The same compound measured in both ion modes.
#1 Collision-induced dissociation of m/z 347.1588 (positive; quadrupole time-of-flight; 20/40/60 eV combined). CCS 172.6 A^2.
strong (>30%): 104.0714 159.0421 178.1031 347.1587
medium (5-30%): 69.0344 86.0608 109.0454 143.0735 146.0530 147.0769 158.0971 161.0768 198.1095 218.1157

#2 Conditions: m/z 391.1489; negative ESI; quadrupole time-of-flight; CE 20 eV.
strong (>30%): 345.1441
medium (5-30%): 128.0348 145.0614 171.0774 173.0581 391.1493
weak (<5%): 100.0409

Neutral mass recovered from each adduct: 346.1515 from 347.1588 as [M+H]+, 346.1507 from 391.1489 as [M+HCOO]-.
1. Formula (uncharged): C16H21F3N2O3
2. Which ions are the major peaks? from the [M+H]+ precursor, 178.1031 C11H13FN+; 159.0421 C8H6F3+; 104.0714 C4H10NO2+; 86.0608 C4H8NO+; 69.0344 C4H5O+
3. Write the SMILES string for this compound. CC(NC(=O)NC1COCC1O)C(C)c1ccccc1C(F)(F)F
